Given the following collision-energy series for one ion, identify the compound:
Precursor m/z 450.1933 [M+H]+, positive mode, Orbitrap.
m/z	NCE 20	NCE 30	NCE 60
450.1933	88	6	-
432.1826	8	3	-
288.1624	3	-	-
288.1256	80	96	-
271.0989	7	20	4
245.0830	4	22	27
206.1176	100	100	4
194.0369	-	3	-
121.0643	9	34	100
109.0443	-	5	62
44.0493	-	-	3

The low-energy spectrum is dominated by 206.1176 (C12H16NO2+), the high-energy spectrum by 121.0643 (C8H9O+).
Formula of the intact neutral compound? C24H24FN5O3
Propose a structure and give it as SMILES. COc1ccc(CCC(=O)NCCn2ncc3c(=O)n(Cc4ccccc4F)cnc32)cc1
